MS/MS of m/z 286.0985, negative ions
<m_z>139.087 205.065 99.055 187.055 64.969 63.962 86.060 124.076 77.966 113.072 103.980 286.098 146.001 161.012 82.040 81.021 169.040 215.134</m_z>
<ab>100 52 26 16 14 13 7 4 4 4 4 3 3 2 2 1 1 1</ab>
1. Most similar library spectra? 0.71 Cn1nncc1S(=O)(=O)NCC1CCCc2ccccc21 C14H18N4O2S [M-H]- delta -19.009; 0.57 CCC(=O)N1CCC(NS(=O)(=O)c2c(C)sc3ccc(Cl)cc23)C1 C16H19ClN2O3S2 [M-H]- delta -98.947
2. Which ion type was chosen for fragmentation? [M-H]-
3. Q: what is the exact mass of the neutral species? 287.1052
4. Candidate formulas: C10H17N5O3S (+2.0 ppm), C10H20ClF2N3S (+8.1 ppm), C12H15F2N3O3 (-8.3 ppm), C10H14FN5O4 (+9.7 ppm); 31 CHNOPSFCl formulas within 10 ppm
5. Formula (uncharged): C10H17N5O3S
6. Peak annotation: 205.065 C7H13N2O3S-; 187.055 C7H11N2O2S-; 139.087 C7H11N2O-; 99.055 C4H7N2O-; 64.969 HO2S-
7. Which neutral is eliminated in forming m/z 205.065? C3H3N3
8. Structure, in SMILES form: CC(C)N1CCC(NS(=O)(=O)c2cnnn2C)C1=O
9. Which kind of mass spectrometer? Bruker timsTOF Pro 2
10. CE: 40 eV
11. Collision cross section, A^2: 164.2
